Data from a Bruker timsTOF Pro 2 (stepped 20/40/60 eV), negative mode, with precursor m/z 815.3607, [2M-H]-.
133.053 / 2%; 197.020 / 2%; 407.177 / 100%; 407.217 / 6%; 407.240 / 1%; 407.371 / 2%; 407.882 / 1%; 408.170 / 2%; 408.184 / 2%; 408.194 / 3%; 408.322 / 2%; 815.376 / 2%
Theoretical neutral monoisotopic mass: 408.1831. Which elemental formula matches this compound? C19H28N4O4S. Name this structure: N-(4-{[4-(4-methylpiperidine-1-carbonyl)piperazin-1-yl]sulfonyl}phenyl)acetamide. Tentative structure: CC(=O)Nc1ccc(S(=O)(=O)N2CCN(C(=O)N3CCC(C)CC3)CC2)cc1.
